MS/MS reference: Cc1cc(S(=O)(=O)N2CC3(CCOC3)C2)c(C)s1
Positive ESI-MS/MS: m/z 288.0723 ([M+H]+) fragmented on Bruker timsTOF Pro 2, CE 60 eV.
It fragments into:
65.0394 : 22; 67.0551 : 47; 70.9959 : 55; 77.0393 : 100; 78.0468 : 81; 82.9957 : 14; 85.0113 : 21; 97.0119 : 11; 99.0266 : 16; 110.0194 : 9; 111.0267 : 71; 127.0217 : 36
Collision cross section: 163.1
